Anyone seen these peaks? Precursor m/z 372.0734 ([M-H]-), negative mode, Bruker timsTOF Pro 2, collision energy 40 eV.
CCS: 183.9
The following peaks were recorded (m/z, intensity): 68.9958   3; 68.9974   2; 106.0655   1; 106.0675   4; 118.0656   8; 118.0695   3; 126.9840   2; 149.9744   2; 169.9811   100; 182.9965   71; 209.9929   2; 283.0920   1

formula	C16H15ClF3N3O2
smiles	O=C(c1cnc(OCC(F)(F)F)c(Cl)c1)N1CCCC1c1ccc[nH]1
